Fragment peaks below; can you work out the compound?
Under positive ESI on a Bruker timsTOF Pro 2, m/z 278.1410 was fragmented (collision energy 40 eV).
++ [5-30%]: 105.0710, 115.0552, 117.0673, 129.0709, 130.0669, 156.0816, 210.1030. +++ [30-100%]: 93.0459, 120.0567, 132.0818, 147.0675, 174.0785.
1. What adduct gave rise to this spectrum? [M+H]+
2. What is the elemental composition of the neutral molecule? C16H15N5
3. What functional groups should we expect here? aniline nitrogen, benzene ring, pyrazole
4. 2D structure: c1ccc2c(c1)CCN(c1cncc(-n3cccn3)n1)C2
